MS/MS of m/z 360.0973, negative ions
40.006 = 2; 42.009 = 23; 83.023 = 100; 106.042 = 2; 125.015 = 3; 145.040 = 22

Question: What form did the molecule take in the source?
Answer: [M+Cl]-
Question: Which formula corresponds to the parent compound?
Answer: C15H23N3OS2
Question: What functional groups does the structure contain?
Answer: tertiary amine, urea, thioether, piperidine, thiophene
Question: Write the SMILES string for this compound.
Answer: O=C(NCC1CCN(C2CCSC2)CC1)Nc1cccs1
Question: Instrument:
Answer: Orbitrap ID-X
Question: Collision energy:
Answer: 60% (normalized)
